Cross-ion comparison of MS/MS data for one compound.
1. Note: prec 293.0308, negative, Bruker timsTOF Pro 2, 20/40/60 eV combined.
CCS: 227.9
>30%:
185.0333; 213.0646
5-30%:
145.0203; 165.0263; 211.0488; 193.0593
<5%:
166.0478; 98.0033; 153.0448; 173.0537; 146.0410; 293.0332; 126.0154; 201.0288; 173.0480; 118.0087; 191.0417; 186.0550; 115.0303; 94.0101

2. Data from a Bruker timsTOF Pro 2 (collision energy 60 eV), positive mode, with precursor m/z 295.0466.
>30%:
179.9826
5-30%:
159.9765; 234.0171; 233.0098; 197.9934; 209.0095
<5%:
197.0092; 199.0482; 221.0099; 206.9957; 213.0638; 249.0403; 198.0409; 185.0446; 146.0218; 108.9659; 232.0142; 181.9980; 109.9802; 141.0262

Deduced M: 294.0381 from 293.0308 as [M-H]-; 294.0393 from 295.0466 as [M+H]+.
1. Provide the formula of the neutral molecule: C11H10ClF3N2O2
2. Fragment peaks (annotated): from the [M-H]- precursor, 213.0646 C10H8F3N2-; 211.0488 C10H6F3N2-; 185.0333 C8H4F3N2-; 165.0263 C8H3F2N2-; 126.0154 C6H2F2N-
3. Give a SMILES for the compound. O=C(O)C1CCCN1c1ncc(C(F)(F)F)cc1Cl
4. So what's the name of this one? 1-[3-chloro-5-(trifluoromethyl)pyridin-2-yl]-pyrrolidine-2-carboxylic acid
